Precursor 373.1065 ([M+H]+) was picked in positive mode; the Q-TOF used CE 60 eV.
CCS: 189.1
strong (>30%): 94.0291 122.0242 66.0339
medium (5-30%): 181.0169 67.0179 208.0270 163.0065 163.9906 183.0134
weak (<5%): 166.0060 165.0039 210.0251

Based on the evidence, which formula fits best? C18H17ClN4O3
Resolved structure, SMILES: CCCN(Cc1nc2cc(Cl)ccc2c(=O)[nH]1)C(=O)c1cc[nH]c(=O)c1
